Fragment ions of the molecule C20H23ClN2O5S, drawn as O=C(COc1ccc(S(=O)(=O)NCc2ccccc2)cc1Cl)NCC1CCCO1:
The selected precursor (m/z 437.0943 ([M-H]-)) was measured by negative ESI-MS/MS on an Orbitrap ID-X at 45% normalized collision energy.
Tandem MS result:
63.9619: I = 4 [O2S-]; 64.9697: I = 100 [HO2S-]; 126.9950: I = 39 [C6H4ClO-]; 141.9819: I = 11; 168.0117: I = 43 [C7H6NO2S-]; 189.9489: I = 10 [C6H3ClO3S-]; 210.0683: I = 4 [C11H13ClNO-]; 230.0371: I = 3; 231.0449: I = 14; 296.0146: I = 43 [C13H11ClNO3S-]; 296.0571: I = 3; 401.1174: I = 3 [C20H21N2O5S-]
